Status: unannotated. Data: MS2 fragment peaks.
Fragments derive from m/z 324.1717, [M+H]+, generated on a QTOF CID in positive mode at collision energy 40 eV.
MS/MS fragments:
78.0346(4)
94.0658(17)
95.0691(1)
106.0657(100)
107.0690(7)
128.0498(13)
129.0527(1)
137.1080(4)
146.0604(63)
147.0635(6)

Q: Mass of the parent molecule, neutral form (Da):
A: 323.1634
Q: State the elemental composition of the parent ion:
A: C19H22N3O2+
Q: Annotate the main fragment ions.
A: 146.0604 C9H8NO+, 128.0498 C9H6N+, 106.0657 C7H8N+, 94.0658 C6H8N+, 78.0346 C5H4N+
Q: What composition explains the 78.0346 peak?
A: C5H4N+
Q: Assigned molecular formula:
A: C19H21N3O2
Q: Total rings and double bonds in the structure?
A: 11
Q: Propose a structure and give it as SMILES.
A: CN(CCc1ccccn1)C(=O)CC1CC(=O)Nc2ccccc21
